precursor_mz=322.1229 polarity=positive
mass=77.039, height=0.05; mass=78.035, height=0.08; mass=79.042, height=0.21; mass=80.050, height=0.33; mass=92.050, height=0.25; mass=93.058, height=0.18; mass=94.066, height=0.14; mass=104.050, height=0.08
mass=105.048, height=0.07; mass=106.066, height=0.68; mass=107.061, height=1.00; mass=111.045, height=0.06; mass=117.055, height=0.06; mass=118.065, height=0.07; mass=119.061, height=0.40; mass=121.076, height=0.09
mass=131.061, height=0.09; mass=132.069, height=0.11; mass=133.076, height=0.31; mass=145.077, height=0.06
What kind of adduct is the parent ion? [M+H]+
Elemental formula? C15H19N3O3S
The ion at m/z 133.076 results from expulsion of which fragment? C7H11NO3S
Functional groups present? secondary amine; sulfonamide; pyridine; piperazine; furan
SMILES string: Cc1cc(S(=O)(=O)N2CCNCC2c2cccnc2)c(C)o1
MS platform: Bruker timsTOF Pro 2
Energy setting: 60 eV
CCS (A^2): 174.8
